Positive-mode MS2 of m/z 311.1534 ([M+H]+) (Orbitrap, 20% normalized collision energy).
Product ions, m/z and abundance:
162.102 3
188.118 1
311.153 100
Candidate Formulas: C13H24ClFN2O3 (+0.6 ppm), C14H22N4O2S (-0.7 ppm), C14H28ClO3P (-1.1 ppm), C12H24FN2O4P (+1.1 ppm); 14 CHNOPSFCl formulas within 5 ppm
Formula: C14H22N4O2S
Groups: sulfonamide; pyrimidine
Smiles: CN(CC1CN(c2ncnc3c2CCCC3)C1)S(C)(=O)=O
